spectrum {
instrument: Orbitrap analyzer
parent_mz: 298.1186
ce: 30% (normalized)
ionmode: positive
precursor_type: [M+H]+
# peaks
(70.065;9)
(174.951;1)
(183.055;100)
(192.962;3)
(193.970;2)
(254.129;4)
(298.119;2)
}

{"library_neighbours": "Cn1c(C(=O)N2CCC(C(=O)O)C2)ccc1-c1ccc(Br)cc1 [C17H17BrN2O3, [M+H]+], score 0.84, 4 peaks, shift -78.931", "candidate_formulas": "C16H15N3O3 (-0.1 ppm), C8H19N5O5S (+2.1 ppm), C11H18F3N3OS (-3.2 ppm), C10H21Cl2N5O (-3.3 ppm); 16 CHNOPSFCl formulas within 5 ppm", "formula": "C16H15N3O3", "neutral_losses": "CO2 (carbon dioxide) to 254.129", "smiles": "c1cc(-c2cncnc2)ccc1C(=O)N1CCCC1C(=O)O"}
